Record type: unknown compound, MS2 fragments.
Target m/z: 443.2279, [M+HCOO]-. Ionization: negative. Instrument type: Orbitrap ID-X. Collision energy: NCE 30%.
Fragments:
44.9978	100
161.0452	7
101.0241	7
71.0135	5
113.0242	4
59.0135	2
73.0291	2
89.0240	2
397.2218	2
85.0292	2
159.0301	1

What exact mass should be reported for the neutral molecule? 398.2305
Which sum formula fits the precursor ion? C22H35O9-
Formula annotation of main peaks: 161.0452 C6H9O5-, 113.0242 C5H5O3-, 101.0241 C4H5O3-, 71.0135 C3H3O2-, 44.9978 CHO2-
What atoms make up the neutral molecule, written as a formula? C21H34O7
Structure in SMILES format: CC1=CC2C(CC1OC1OC(CO)C(O)C(O)C1O)C(C)CC(=O)C2C(C)C
